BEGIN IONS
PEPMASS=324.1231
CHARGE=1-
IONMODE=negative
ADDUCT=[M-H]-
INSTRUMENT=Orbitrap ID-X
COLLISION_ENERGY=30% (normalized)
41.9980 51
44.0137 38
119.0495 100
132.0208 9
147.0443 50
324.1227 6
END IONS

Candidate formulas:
C13H20N5O3P (0.0 ppm), C13H28NO2PS2 (+1.4 ppm), C17H21F2NOS (-2.5 ppm), C19H19NO4 (-3.2 ppm); 24 CHNOPSFCl formulas within 5 ppm
Provide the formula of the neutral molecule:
C19H19NO4
Exercise: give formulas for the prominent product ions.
147.0443 C9H7O2-; 132.0208 C8H4O2-; 119.0495 C8H7O-; 44.0137 CH2NO-; 41.9980 CNO-
What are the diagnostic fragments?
41.9980 = cyanate
2D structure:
COc1cccc2cc(C(=O)NCCC(O)c3ccccc3)oc12
